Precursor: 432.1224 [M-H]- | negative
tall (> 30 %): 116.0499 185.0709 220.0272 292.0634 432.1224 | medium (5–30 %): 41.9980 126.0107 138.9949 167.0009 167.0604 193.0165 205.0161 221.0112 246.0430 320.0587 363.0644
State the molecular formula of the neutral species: C23H20ClN5O2
Annotate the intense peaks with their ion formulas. 185.0709 C11H9N2O-, 167.0604 C11H7N2-, 116.0499 C8H6N-, 41.9980 CNO-
Annotated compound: 2-(4-CHLOROPHENYL)-6-[4-(1H-INDOLE-2-CARBONYL)PIPERAZIN-1-YL]-2,3-DIHYDROPYRIDAZIN-3-ONE
Give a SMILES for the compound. O=C(c1cc2ccccc2[nH]1)N1CCN(c2ccc(=O)n(-c3ccc(Cl)cc3)n2)CC1
Instrument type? Orbitrap ID-X
Which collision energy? NCE 20/45/60 merged
